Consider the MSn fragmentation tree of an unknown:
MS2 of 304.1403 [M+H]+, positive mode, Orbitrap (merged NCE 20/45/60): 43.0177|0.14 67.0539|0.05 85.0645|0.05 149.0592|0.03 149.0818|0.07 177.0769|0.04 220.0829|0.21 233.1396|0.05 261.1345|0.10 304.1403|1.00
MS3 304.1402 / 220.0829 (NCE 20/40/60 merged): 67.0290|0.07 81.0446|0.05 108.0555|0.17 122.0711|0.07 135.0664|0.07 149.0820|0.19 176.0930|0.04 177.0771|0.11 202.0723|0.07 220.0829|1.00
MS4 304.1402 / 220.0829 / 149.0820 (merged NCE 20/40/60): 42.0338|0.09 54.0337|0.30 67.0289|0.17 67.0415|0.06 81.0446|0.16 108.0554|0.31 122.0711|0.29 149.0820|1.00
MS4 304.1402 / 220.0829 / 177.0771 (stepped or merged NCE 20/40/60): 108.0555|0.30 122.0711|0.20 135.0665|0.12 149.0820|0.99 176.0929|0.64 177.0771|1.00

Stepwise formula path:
C14H18N5O3+, minus C5H8O gives C9H10N5O2+, minus CHNO gives C8H9N4O+
Formula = C14H17N5O3
Smiles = Cc1cn2c3c(=O)[nH]c(=O)n(C)c3nc2n1CC1CCCO1
Name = 4,7-dimethyl-6-(oxolan-2-ylmethyl)purino[7,8-a]imidazole-1,3-dione
